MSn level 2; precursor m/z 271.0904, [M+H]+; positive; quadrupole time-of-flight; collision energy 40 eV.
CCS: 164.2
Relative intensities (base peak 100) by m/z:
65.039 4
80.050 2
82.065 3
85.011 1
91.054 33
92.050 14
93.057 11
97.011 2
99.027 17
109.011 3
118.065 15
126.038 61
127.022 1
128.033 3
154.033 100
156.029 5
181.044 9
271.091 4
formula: C15H14N2OS
smiles: Cc1cccc(Oc2ncnc3sc(C)c(C)c23)c1
